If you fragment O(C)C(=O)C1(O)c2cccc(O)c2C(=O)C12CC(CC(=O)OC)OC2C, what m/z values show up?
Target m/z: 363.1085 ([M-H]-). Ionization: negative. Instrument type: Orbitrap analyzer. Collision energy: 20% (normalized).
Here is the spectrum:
strong (>30%): 331.080 [C17H15O7-]
medium (5-30%): 303.086 [C16H15O6-]
weak (<5%): 301.070 [C16H13O6-]
